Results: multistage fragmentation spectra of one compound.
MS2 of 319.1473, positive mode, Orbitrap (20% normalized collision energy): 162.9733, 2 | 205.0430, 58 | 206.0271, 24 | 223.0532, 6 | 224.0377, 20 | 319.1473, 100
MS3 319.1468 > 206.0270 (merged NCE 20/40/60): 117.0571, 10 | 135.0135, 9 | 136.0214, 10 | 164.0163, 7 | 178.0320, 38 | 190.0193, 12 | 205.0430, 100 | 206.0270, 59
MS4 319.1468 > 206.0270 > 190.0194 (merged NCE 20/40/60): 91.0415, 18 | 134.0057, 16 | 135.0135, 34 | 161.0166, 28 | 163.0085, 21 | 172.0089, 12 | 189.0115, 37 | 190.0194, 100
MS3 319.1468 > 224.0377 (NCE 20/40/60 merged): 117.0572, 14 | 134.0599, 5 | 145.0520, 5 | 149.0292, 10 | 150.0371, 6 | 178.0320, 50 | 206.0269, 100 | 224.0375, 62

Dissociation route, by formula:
C17H23N2O2S+ -(C7H15N)-> C10H8NO2S+
Adduct: [M+H]+
Formula: C17H22N2O2S
Smiles: C1(NC(=O)c2c(C)sc3ccn(C)c(=O)c23)CCCCCC1
Name: N-CYCLOHEPTYL-2,5-DIMETHYL-4-OXO-4H,5H-THIENO[3,2-C]PYRIDINE-3-CARBOXAMIDE
